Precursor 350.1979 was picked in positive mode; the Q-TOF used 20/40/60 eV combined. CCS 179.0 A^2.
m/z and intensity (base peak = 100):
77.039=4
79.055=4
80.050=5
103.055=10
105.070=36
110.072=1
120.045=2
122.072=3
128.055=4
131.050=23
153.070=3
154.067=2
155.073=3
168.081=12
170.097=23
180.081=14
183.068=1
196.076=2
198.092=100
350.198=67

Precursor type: [M+H]+
Mass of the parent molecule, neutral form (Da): 349.1903
Precursor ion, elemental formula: C20H24N5O+
How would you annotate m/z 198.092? C13H12NO+
Best-fit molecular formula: C20H23N5O
Proposed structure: CN(Cc1nnc2n1CCC2)C(=O)c1cccn1CCc1ccccc1
